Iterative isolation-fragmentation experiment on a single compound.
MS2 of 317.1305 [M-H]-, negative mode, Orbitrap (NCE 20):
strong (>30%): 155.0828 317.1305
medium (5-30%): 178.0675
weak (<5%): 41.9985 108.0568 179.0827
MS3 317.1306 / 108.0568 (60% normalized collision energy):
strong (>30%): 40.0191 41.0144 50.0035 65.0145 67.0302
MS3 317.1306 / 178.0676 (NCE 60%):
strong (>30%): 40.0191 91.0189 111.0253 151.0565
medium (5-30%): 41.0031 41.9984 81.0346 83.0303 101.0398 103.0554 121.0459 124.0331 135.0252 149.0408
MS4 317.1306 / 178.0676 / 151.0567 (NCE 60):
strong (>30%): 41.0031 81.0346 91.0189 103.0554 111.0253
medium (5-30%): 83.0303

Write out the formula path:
C17H18FN2O3-, minus C7H9NO2 gives C10H9FNO-, minus CHN gives C9H8FO-
Formula: C17H19FN2O3
Smiles: c1cc2oc(CNC(=O)C3CCN(C)C(=O)C3)c(C)c2cc1F
